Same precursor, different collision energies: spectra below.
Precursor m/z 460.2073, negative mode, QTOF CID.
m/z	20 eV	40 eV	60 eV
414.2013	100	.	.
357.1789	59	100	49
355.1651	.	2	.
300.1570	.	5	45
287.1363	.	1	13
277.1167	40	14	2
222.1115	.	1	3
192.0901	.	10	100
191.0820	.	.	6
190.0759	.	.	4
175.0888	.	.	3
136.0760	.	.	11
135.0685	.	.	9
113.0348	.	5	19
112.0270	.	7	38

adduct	[M+HCOO]-
fragments	414.2013 C20H27F3N3O3-, 287.1363 C17H17F2N2-, 277.1167 C12H16F3N2O2-, 136.0760 C8H10NO-, 113.0348 C4H5N2O2-
formula	C20H28F3N3O3
smiles	CCc1cc(C(=O)N(CC(=O)NC)CC2CCC(C(F)(F)F)CC2)cn(C)c1=O
